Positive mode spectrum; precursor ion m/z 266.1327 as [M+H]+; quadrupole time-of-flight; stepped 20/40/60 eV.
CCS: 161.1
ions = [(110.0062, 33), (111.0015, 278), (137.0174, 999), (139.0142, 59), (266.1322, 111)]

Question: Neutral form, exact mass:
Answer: 265.1249
Question: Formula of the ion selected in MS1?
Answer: C13H20N3OS+
Question: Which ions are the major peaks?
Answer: 137.0174 C6H5N2S+
Question: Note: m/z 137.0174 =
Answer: C6H5N2S+
Question: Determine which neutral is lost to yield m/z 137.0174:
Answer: C7H15NO
Question: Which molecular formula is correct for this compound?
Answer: C13H19N3OS
Question: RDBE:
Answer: 6
Question: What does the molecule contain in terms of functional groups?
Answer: alcohol; tertiary amine; imidazole; thiazole
Question: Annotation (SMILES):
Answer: OCCCCN(Cc1cn2ccsc2n1)C1CC1
